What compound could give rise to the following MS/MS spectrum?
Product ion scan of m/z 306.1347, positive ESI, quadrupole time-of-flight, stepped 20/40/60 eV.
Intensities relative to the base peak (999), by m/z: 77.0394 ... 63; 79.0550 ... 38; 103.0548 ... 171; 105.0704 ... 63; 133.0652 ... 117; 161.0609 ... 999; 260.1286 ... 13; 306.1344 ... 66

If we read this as [M+H]+, the neutral should be 306.1347 - 1.0073 = 305.1274 Da.
Tolerance 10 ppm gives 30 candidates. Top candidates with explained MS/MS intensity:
C9H19N7O3S +1.4 ppm, 100%
C9H17ClFN9 -1.7 ppm, 100%
C16H19NO5 +3.6 ppm, 100%
C14H16FN5O2 -4.5 ppm, 100%
Equal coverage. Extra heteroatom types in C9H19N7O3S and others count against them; C16H19NO5 stands (+3.6 ppm, RDBE 8).
Taking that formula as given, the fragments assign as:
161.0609 C10H9O2+, loss of C6H11NO3
133.0652 C9H9O+, loss of C7H11NO4
105.0704 C8H9+, loss of C8H11NO5
103.0548 C8H7+, loss of C8H13NO5
79.0550 C6H7+, loss of C10H13NO5
77.0394 C6H5+, loss of C10H15NO5; phenyl
Fragment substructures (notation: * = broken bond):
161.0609 *C(=O)c1ccc2c(c1)CCOC2
133.0652 *c1ccc2c(c1)CCOC2
We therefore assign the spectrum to C(=O)(O)C1CN(C(=O)c2ccc3c(c2)CCOC3)CC(C)O1, a compound of formula C16H19NO5.
